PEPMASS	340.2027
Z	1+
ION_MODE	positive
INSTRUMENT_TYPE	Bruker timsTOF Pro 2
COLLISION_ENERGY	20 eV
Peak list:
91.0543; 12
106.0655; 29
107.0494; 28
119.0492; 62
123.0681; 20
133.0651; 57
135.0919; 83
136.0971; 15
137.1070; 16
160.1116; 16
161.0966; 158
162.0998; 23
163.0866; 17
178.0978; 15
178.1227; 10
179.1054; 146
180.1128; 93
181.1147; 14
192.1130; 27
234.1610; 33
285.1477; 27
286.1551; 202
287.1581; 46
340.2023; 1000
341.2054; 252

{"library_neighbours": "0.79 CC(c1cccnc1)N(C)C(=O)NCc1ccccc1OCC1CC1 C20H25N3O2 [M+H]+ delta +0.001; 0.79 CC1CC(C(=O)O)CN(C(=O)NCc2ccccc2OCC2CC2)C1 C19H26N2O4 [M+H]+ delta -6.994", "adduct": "[M+H]+", "formula": "C20H25N3O2", "smiles": "CC(c1ccncc1)N(C)C(=O)NCc1ccccc1OCC1CC1", "name": "3-{[2-(cyclopropylmethoxy)phenyl]methyl}-1-methyl-1-[1-(pyridin-4-yl)ethyl]urea"}
